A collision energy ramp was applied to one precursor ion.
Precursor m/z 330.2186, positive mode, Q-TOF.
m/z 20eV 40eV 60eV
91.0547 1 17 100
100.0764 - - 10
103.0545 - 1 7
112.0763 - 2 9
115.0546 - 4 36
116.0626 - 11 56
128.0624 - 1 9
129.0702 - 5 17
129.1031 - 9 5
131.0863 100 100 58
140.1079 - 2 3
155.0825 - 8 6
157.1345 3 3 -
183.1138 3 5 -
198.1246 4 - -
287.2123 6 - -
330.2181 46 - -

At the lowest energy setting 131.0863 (C10H11+) is the base peak; at the highest, 91.0547 (C7H7+) is.
{"adduct": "[M+H]+", "fragments": "131.0863 C10H11+; 129.0702 C10H9+; 116.0626 C9H8+; 115.0546 C9H7+; 91.0547 C7H7+", "formula": "C19H27N3O2", "smiles": "O=C(NCc1ccc(C2CC2)cc1)N1CCC(N2CCOCC2)C1"}
